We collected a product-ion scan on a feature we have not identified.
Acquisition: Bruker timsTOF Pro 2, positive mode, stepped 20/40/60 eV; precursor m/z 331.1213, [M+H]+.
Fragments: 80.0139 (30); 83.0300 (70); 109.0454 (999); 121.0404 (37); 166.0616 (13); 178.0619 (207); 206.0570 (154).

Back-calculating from [M+H]+, 331.1213 - 1.0073 yields a neutral mass of 330.1140 Da.
Taking C16H15FN4O3 from the 65 candidates at 10 ppm (+3.7 ppm error, RDBE 11).
How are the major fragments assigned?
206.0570 C9H8N3O3+, loss of C7H8FN
109.0454 C7H6F+, loss of C9H10N4O3; fluorobenzyl
Assigned: 2-(5-cyano-3,4-dimethyl-2,6-dioxo-1,2,3,6-tetrahydropyrimidin-1-yl)-N-[(4-fluorophenyl)methyl]acetamide / C16H15FN4O3 / Cc1c(C#N)c(=O)n(CC(=O)NCc2ccc(F)cc2)c(=O)n1C
